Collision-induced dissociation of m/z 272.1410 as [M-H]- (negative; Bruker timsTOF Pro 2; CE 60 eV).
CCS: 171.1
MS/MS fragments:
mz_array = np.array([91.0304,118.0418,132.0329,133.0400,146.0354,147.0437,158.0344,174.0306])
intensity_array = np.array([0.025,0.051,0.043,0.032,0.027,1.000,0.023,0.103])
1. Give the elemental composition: C15H19N3O2
2. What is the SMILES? O=C(Nc1ccc2[nH]c(=O)[nH]c2c1)C1CCCCCC1
